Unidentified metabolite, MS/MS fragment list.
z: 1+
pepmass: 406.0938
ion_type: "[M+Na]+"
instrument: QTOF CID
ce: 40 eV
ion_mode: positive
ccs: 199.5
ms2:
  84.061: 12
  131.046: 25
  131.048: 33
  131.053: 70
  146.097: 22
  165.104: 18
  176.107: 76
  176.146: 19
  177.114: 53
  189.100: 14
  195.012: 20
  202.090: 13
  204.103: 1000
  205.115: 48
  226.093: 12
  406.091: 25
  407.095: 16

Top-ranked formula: C20H18ClN3O3. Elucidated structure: c1(-c2ccc(Cl)cc2)nnc(CN2Cc3ccccc3C(C(=O)OC)C2)o1.
